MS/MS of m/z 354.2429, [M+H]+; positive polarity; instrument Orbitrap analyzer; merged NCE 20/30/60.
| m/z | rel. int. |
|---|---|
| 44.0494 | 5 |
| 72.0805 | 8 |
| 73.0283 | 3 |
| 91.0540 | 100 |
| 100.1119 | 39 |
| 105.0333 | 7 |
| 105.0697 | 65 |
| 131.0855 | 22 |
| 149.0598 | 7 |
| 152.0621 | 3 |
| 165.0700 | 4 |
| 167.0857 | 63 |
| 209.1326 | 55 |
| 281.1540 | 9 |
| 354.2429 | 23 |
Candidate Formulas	C23H31NO2 (+0.4 ppm), C16H31N7S (-1.5 ppm), C18H31F4NO (+4.1 ppm), C13H32FN7OS (-4.8 ppm); 13 CHNOPSFCl formulas within 5 ppm
Formula	C23H31NO2
Fragments	209.1326 C16H17+, 167.0857 C13H11+, 100.1119 C6H14N+
Class	Benzene and substituted derivatives / Diphenylmethanes
Smiles	CCCC(C(=O)OCCN(CC)CC)(c1ccccc1)c1ccccc1
Name	proadifen
